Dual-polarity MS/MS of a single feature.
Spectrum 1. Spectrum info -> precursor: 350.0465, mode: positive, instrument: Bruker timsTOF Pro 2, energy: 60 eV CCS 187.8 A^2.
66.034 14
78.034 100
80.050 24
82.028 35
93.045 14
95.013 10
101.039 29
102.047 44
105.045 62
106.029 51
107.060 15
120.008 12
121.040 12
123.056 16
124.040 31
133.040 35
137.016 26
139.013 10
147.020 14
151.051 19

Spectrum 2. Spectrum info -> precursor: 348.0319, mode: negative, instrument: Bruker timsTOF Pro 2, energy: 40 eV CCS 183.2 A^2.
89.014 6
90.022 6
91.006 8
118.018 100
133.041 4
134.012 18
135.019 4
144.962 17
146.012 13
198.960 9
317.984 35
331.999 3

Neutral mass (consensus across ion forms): 349.0392 from 350.0465 as [M+H]+, 349.0392 from 348.0319 as [M-H]-
Question: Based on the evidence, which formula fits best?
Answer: C16H13Cl2N3O2
Question: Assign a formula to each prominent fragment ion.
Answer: from the [M+H]+ precursor, 137.016 C8H6Cl+; 133.040 C7H5N2O+; 105.045 C6H5N2+; 102.047 C8H6+; 101.039 C8H5+
Question: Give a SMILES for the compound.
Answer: Cc1noc2ncc(C(=O)NC(C)c3ccc(Cl)c(Cl)c3)cc12
Question: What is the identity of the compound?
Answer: N-[1-(3,4-dichlorophenyl)ethyl]-3-methyl-[1,2]oxazolo[5,4-b]pyridine-5-carboxamide
